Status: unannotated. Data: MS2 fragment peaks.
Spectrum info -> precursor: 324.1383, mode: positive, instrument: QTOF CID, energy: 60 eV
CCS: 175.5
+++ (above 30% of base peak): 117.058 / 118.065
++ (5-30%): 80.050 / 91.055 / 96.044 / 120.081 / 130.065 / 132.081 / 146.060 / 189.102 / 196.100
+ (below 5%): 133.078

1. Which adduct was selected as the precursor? [M+H]+
2. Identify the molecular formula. C15H21N3O3S
3. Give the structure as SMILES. CCN1C(=O)CC(CNS(=O)(=O)C2CC2)C1c1cccnc1
4. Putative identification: N-{[(2R,3S)-1-ethyl-5-oxo-2-(pyridin-3-yl)pyrrolidin-3-yl]methyl}cyclopropanesulfonamide
